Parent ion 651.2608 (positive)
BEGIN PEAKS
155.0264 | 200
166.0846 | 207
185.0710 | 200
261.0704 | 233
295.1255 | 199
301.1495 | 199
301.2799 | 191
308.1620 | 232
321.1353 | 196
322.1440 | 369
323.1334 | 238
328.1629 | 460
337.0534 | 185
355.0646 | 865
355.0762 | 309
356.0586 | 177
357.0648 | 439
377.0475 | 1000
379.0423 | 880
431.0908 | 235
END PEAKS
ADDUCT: [2M+H]+
FORMULA: C12H21F2N3O3S
PRECURSOR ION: C24H43F4N6O6S2+
FRAGMENTS: 261.0704 C10H14FN2O3S+
SMILES: CCNS(=O)(=O)C1CCN(C(=O)NCC2(C(F)F)CC2)C1
INSTRUMENT: Bruker timsTOF Pro 2
COLLISION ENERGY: 20/40/60 eV combined
CCS: 234.8
